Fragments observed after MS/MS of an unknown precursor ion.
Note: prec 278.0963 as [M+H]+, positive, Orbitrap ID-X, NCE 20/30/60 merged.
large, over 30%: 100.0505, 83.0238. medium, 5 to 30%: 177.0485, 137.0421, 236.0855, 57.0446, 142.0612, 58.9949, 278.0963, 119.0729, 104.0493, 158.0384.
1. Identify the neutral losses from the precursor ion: C2H2O (ketene) to 236.0855
2. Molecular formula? C13H15N3O2S
3. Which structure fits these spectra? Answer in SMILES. O=C(C)N1N=C(NC(C)=O)SC1(C)c1ccccc1
